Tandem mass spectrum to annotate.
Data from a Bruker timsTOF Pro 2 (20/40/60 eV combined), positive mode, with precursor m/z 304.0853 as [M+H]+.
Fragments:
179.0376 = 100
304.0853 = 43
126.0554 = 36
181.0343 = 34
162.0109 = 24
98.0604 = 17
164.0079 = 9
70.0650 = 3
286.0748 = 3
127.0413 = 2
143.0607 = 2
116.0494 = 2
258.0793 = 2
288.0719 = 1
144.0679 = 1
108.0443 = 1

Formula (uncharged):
C15H14ClN3O2
Suggested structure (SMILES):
O=C1CC(C(=O)Nc2ccc3cccc(Cl)c3n2)CCN1
